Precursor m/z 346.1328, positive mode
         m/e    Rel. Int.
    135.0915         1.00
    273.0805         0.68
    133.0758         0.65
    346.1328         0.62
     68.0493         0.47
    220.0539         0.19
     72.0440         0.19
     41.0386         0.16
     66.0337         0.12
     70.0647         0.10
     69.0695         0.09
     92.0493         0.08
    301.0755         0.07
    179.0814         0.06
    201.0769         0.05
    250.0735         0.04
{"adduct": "[M+H]+", "neutral_mass": "345.1259", "formula": "C16H19N5O2S", "fragments": "301.0755 C14H13N4O2S+, 273.0805 C13H13N4OS+, 135.0915 C8H11N2+, 133.0758 C8H9N2+, 72.0440 C3H6NO+, 41.0386 C3H5+", "neutral_losses": "C2H7N (dimethylamine or ethylamine) to 301.0755", "smiles": "c1(C2CC2)nc(C)cc(C(=O)Nc2nc(C)c(C(=O)N(C)C)s2)n1", "instrument": "Orbitrap ID-X, MSn scans merged into one pseudo-MS2", "collision_energy": "merged NCE 20/40/45/60"}
